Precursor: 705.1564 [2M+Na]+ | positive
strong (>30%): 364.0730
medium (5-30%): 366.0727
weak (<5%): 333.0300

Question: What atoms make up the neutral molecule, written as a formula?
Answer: C17H15N3O3S
Question: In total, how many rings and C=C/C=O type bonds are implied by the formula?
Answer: 12
Question: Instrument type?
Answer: Bruker timsTOF Pro 2
Question: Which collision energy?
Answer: stepped 20/40/60 eV
Question: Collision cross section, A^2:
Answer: 244.9
